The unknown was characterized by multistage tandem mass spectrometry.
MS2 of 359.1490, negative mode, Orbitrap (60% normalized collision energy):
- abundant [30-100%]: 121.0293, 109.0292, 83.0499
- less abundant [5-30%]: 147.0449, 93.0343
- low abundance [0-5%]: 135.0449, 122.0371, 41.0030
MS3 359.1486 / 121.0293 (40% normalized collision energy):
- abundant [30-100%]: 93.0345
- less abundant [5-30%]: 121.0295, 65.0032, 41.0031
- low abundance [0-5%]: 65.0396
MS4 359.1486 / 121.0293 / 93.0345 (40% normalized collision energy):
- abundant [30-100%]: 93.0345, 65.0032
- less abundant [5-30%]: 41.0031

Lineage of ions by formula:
C20H23O6-, minus C13H18O4 gives C7H5O2-, minus CO gives C6H5O-
{"adduct": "[M-H]-", "formula": "C20H24O6", "smiles": "COC(CCC(=O)CCc1ccc(O)c(O)c1)Cc1ccc(O)c(O)c1"}
